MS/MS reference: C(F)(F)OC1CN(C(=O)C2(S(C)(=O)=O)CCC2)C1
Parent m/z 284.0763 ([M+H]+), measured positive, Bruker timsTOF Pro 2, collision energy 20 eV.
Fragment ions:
[71.0499,0.45] [83.0502,0.02] [99.0449,0.06] [110.0600,0.02] [133.0323,0.65] [136.0768,0.03] [137.0843,0.04] [161.0272,0.73] [170.0610,0.02] [177.0966,0.09] [190.0679,0.15] [204.0836,1.00] [205.0910,0.74] [216.0693,0.68] [284.0770,0.77]
CCS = 156.6
